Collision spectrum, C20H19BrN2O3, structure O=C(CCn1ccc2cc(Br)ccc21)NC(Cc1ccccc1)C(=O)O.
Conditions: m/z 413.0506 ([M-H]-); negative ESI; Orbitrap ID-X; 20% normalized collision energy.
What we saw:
strong (>30%): 193.9594 218.0804
medium (5-30%): 164.0703
weak (<5%): 174.0910 413.0484
